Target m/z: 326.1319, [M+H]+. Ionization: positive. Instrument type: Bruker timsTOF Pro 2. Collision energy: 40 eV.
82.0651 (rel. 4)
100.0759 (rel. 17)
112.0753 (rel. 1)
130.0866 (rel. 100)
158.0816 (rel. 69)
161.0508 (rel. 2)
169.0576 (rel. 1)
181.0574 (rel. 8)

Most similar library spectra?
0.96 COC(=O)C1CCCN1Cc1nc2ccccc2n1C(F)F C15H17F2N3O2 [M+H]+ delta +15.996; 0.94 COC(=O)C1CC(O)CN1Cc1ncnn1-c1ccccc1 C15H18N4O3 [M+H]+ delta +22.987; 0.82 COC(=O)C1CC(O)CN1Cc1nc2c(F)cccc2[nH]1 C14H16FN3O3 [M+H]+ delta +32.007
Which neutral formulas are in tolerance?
C10H15N9O4 (-0.2 ppm), C15H17F2N3O3 (+2.5 ppm), C13H14F3N7 (-5.1 ppm); 46 CHNOPSFCl formulas within 10 ppm
Composition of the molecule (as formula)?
C15H17F2N3O3
Fragmentation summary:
181.0574 C9H7F2N2+; 158.0816 C7H12NO3+; 130.0866 C6H12NO2+; 100.0759 C5H10NO+; 82.0651 C5H8N+
What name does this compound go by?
methyl 1-{[1-(difluoromethyl)-1H-1,3-benzodiazol-2-yl]methyl}-4-hydroxypyrrolidine-2-carboxylate
Propose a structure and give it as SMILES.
COC(=O)C1CC(O)CN1Cc1nc2ccccc2n1C(F)F
